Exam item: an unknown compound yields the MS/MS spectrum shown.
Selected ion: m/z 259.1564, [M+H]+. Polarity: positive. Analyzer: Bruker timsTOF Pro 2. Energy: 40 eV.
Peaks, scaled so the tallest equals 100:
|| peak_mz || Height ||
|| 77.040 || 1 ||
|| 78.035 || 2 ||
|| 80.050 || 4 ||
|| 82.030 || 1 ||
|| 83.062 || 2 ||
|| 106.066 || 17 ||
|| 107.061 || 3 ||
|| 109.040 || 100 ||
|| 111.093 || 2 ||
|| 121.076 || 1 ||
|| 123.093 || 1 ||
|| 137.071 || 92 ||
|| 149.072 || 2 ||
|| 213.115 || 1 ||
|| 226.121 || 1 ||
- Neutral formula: C14H18N4O
- Structure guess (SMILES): CCn1ncc(C(=O)NC(C)c2cccnc2)c1C
